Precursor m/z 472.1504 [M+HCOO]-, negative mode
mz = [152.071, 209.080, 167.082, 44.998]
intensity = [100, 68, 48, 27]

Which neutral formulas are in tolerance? C20H22ClN7O2 (-0.4 ppm), C20H21F4N3O3 (+0.7 ppm), C16H20F3N9S (+1.8 ppm); 89 CHNOPSFCl formulas within 5 ppm. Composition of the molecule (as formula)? C20H21F4N3O3. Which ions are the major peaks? 167.082 C8H11N2O2-, 152.071 C8H10NO2-. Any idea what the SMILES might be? C1CC(c2cc(NC(=O)NCC3(c4cc(F)cc(C(F)(F)F)c4)CC3)no2)CCO1. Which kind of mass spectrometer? Orbitrap ID-X. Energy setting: NCE 60.
